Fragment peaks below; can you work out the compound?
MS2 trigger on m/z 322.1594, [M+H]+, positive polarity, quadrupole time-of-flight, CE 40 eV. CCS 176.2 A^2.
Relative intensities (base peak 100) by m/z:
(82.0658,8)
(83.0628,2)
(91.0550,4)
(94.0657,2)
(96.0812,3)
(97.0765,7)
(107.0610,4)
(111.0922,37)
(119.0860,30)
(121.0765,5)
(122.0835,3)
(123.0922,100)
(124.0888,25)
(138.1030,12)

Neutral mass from [M+H]+: 322.1594 - 1.0073 = 321.1521 Da.
33 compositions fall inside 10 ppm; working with C16H23N3O2S (+3.2 ppm; RDBE 7).
Subformula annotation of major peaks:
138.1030 C7H12N3+, loss of C9H12O2S
123.0922 C7H11N2+, loss of C9H13NO2S
119.0860 C9H11+, loss of C7H13N3O2S
111.0922 C6H11N2+, loss of C10H13NO2S
97.0765 C5H9N2+, loss of C11H15NO2S
Observed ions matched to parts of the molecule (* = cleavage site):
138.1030 *NCc1c(C)nn(C)c1C
123.0922 *Cc1c(C)nn(C)c1C
119.0860 *c1c(C)cc(C)cc1C
111.0922 *c1c(C)nn(C)c1C
Formula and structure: C16H23N3O2S; Cc1cc(C)c(S(=O)(=O)NCc2c(C)nn(C)c2C)c(C)c1
